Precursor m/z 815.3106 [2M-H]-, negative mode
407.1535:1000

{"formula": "C22H21FN4O3", "instrument": "Bruker timsTOF Pro 2", "collision_energy": "40 eV", "ccs": "281.2"}
